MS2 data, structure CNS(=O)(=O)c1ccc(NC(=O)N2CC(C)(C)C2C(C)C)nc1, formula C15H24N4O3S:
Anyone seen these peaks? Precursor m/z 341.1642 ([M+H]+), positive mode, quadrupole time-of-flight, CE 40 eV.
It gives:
strong (>30%): 214.0286
medium (5-30%): 112.1131 185.0025 188.0496
weak (<5%): 94.0534 121.0402 137.0353 171.0230
